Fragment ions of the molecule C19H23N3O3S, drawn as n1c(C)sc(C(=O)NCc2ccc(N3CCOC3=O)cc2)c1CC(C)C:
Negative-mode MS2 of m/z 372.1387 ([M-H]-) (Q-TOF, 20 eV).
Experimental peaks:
113.0423  42 | 154.0689  100 [C8H12NS-] | 189.0672  5 [C10H9N2O2-] | 217.0615  13 [C11H9N2O3-] | 372.1389  57 [C19H22N3O3S-]
CCS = 201.7
